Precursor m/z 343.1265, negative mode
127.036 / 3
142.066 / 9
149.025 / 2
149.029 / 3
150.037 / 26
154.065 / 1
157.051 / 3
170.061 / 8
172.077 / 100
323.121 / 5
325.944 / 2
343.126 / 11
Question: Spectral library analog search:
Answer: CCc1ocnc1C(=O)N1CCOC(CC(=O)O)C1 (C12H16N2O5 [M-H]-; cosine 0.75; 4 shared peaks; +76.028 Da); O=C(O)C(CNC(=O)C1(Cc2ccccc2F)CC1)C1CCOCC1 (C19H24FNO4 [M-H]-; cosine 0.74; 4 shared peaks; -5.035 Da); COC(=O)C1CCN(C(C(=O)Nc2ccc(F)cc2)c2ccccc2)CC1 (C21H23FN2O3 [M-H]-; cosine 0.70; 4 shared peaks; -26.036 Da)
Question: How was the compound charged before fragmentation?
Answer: [M-H]-
Question: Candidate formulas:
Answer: C19H18F2N2O2 (+0.4 ppm), C11H22F2N4O4S (+2.3 ppm), C16H19F3N2O3 (-2.9 ppm), C9H19F3N8OS (-4.9 ppm), C17H17F5N2 (+7.5 ppm); 68 CHNOPSFCl formulas within 10 ppm
Question: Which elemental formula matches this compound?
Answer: C19H18F2N2O2
Question: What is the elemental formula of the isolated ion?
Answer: C19H17F2N2O2-
Question: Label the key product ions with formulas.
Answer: 323.121 C19H16FN2O2-, 172.077 C11H10NO-, 170.061 C11H8NO-, 142.066 C10H8N-
Question: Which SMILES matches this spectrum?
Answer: C(C(=O)NC(C)c1ccc2c(c1)CCC(=O)N2)c1c(F)cccc1F
Question: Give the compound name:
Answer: 2-(2,6-difluorophenyl)-N-[1-(2-oxo-1,2,3,4-tetrahydroquinolin-6-yl)ethyl]acetamide
Question: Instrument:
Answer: Bruker timsTOF Pro 2
Question: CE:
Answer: 20/40/60 eV combined
Question: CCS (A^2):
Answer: 184.3
